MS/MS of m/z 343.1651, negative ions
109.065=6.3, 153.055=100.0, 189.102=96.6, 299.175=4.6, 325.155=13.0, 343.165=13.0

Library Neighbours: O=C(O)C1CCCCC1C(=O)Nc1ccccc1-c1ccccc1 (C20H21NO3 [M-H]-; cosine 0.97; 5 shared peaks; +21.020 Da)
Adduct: [M-H]-
Neutral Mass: 344.1736
Candidate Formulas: C16H28ClF3O2 (-1.8 ppm), C19H24N2O4 (-3.6 ppm), C11H26ClFN6O3 (-4.4 ppm), C11H25FN4O7 (+4.8 ppm), C19H30ClFS (-4.9 ppm); 25 CHNOPSFCl formulas within 5 ppm
Formula: C19H24N2O4
Rdbe: 9
Smiles: Cc1c(NC(=O)C2CC2)cccc1NC(=O)C1CCCCC1C(=O)O
Instrument: Orbitrap ID-X
Collision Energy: NCE 30%
